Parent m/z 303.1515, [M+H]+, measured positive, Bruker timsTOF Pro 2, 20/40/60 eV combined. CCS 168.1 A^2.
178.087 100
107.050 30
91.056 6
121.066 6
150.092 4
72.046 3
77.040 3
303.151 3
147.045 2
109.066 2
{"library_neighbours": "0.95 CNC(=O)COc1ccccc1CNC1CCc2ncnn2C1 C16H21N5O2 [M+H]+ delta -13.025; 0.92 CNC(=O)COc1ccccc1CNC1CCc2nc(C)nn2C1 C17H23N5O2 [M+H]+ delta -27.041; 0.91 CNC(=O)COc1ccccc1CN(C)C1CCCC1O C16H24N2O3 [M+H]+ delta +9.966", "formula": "C17H19FN2O2", "smiles": "CNC(=O)COc1ccccc1CNc1cc(C)ccc1F"}
